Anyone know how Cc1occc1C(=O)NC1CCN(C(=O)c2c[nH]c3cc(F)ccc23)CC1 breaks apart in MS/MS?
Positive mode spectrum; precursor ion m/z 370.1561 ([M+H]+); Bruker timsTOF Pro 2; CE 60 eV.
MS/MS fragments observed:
84.082 (4, C5H10N+), 107.030 (18), 109.029 (63), 134.041 (61, C8H5FN+), 162.036 (100, C9H5FNO+)
